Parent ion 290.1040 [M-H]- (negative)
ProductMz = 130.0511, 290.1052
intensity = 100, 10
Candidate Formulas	C6H19F2N7S2 (+0.5 ppm), C15H17NO5 (+2.1 ppm), C8H14FN7O4 (+7.4 ppm); 28 CHNOPSFCl formulas within 10 ppm
Formula	C15H17NO5
Fragments	130.0511 C5H8NO3-
Rdbe	8
Smiles	O=C(O)C1CN(C(=O)Cc2ccc3c(c2)CCO3)CCO1
Instrument	Bruker timsTOF Pro 2
Collision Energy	20 eV
Ccs	168.7
